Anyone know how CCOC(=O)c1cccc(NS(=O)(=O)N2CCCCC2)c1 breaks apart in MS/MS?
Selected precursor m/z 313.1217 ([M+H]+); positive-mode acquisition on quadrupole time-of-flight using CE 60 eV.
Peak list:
peak_list = [(84.0805, 100), (92.0496, 97), (65.0385, 37), (120.0447, 30), (90.0338, 24), (137.0470, 17), (80.0492, 8), (119.0607, 5), (130.0652, 4), (70.0644, 4), (108.0451, 3), (136.0393, 3), (77.0380, 3), (94.0651, 2), (86.0958, 2)]
